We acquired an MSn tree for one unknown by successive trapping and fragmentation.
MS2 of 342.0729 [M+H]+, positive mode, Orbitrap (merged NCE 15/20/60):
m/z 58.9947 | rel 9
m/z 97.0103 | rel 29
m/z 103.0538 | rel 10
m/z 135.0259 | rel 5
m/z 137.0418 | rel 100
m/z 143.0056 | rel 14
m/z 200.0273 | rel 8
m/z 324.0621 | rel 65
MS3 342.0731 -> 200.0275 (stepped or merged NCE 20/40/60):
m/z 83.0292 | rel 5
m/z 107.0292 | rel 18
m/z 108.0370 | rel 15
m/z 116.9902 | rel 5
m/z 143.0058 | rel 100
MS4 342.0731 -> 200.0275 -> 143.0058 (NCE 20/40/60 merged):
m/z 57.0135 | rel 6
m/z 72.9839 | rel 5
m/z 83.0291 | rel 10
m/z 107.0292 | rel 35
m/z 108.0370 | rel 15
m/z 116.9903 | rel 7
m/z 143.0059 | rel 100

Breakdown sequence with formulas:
C16H18ClFNO2S+ -(C7H10OS)-> C9H8ClFNO+ -(C2H3NO)-> C7H5ClF+
Question: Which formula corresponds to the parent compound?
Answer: C16H17ClFNO2S
Question: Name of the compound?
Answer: 2-(2-chloro-6-fluorophenyl)-N-{2-hydroxy-2-[(thiophen-3-yl)methyl]propyl}acetamide
Question: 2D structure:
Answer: c1cscc1CC(C)(O)CNC(=O)Cc1c(F)cccc1Cl
